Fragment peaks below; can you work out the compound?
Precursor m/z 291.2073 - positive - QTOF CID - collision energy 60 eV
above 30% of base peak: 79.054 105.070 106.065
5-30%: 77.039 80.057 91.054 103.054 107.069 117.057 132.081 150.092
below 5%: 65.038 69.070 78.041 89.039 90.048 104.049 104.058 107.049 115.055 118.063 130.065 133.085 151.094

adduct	[M+H]+
neutral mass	290.1994
precursor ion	C17H27N2O2+
diagnostic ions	91.054 = benzyl/tropylium; 77.039 = phenyl
formula	C17H26N2O2
groups	amide, secondary amine, benzene ring
smiles	c1ccccc1C(NCCOC1CCCCCC1)C(N)=O
